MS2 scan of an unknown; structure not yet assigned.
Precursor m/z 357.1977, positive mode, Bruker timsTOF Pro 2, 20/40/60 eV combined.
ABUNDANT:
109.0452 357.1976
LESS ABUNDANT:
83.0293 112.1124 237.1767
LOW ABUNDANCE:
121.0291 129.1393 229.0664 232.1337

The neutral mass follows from [M+H]+ as 357.1977 - 1.0073 = 356.1904 Da.
My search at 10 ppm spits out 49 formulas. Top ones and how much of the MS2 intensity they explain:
C14H25FN8S -0.8 ppm, 100%
C21H25FN2O2 +1.2 ppm, 100%
C18H26F2N2O3 -2.0 ppm, 97%
C18H29FN2O2S -8.3 ppm, 97%
No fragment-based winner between C21H25FN2O2 and C14H25FN8S; C21H25FN2O2 is assigned (+1.2 ppm, RDBE 10).
Key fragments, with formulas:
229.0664 C14H10FO2+, loss of C7H16N2
129.1393 C7H17N2+, loss of C14H9FO2
121.0291 C7H5O2+, loss of C14H21FN2
112.1124 C7H14N+, loss of C14H12FNO2
109.0452 C7H6F+, loss of C14H20N2O2; fluorobenzyl
This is 1-(1-{2-[(4-fluorophenyl)methoxy]benzoyl}piperidin-3-yl)ethan-1-amine (C21H25FN2O2): CC(N)C1CCCN(C(=O)c2ccccc2OCc2ccc(F)cc2)C1
